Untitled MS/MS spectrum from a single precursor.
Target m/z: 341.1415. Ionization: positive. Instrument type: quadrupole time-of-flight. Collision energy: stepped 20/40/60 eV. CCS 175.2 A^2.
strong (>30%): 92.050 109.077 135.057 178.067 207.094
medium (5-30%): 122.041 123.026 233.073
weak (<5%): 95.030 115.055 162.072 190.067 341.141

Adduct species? [M+H]+. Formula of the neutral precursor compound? C18H17FN4O2. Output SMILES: O=C(NCCc1coc(-c2ccc(F)cc2)n1)NCc1ccccn1.
